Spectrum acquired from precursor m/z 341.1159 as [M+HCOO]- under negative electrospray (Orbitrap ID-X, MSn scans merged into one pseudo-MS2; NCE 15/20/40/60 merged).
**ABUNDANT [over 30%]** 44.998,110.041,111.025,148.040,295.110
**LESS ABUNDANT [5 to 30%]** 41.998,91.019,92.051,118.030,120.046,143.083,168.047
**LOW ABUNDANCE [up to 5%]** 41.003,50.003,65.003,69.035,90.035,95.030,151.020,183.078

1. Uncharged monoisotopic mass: 296.1172
2. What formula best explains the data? C14H17FN2O4
3. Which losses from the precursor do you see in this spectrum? CH2O2 (formic acid from the adduct) to 295.110
4. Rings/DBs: 7
5. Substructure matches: amide, alcohol, benzene ring, piperidine, aryl fluoride
6. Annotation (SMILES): Fc1ccccc1OCC(=O)N1CCC(O)(C(N)=O)CC1
